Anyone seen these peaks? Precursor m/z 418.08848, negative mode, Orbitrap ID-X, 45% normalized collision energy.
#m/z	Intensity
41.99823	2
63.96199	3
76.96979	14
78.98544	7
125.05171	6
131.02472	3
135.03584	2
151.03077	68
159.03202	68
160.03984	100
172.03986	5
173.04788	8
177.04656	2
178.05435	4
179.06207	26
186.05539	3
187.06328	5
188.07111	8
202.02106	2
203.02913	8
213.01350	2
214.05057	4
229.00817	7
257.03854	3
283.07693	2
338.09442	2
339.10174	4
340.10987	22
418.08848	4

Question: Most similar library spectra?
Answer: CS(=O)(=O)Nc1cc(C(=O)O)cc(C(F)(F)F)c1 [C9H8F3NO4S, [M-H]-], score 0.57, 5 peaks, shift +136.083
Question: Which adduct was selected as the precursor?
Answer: [M-H]-
Question: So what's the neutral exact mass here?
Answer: 419.0951
Question: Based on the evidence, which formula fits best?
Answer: C19H18FN3O5S
Question: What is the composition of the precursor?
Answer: C19H17FN3O5S-
Question: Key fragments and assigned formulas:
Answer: 340.10987 C18H15FN3O3-; 203.02913 C7H8FN2O2S-; 179.06207 C9H8FN2O-; 151.03077 C7H4FN2O-; 76.96979 CHO2S-
Question: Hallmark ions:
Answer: 41.99823 = cyanate
Question: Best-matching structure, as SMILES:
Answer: Cc1ccc2c(c1)C(=O)N(C(C)C(=O)Nc1ccc(F)c(NS(C)(=O)=O)c1)C2=O
